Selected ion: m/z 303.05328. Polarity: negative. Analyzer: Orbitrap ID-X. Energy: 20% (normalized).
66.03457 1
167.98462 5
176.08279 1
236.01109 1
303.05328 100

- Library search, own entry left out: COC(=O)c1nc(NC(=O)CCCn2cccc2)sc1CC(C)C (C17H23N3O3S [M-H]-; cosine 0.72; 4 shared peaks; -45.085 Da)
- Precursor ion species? [M-H]-
- Empirical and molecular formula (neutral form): C11H11F3N4OS
- Formula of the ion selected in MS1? C11H10F3N4OS-
- Annotate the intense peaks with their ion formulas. 167.98462 C3HF3N3S-
- Any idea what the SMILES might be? O=C(CCCn1cccc1)Nc1nnc(C(F)(F)F)s1
